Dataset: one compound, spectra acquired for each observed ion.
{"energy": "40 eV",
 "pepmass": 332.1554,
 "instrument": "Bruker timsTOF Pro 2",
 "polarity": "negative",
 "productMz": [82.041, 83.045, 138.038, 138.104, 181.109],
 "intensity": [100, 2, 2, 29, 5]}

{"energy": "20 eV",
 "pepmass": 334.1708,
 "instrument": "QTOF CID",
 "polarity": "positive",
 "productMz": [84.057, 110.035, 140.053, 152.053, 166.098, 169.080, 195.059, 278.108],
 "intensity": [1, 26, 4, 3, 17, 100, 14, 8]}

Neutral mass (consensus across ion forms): 333.1627 from 332.1554 as [M-H]-, 333.1635 from 334.1708 as [M+H]+
Suggest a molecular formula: C16H23N5OS. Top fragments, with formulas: from the [M-H]- precursor, 181.109 C8H13N4O-, 138.104 C7H12N3-, 82.041 C3H4N3-. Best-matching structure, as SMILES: CC(C)(C)n1nccc1NC(=O)NCCc1nc2c(s1)CCC2.
